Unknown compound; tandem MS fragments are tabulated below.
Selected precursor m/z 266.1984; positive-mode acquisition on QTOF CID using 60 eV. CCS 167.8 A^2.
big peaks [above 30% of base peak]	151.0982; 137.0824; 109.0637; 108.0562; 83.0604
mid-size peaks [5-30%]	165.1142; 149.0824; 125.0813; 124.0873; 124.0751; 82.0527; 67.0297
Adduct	[M+H]+
Formula	C13H23N5O
Smiles	Cc1cc(N2CCN(CC(C)O)C(C)C2)nc(N)n1
Name	1-[4-(2-amino-6-methylpyrimidin-4-yl)-2-methylpiperazin-1-yl]propan-2-ol
